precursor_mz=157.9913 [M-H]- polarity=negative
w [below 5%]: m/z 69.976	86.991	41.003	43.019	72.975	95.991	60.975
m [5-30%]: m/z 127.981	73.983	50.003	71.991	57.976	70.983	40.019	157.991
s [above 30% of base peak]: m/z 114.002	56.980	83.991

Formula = C5H5NO3S
Fragments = 127.981 C4H2NO2S-, 114.002 C4H4NOS-, 83.991 C3H2NS-
Neutral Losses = CH2O (formaldehyde) to 127.981; CO2 (carbon dioxide) to 114.002
Smiles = O=C(O)c1csc(CO)n1
Instrument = Orbitrap ID-X, MSn scans merged into one pseudo-MS2
Collision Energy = stepped or merged NCE 15/20/40/60
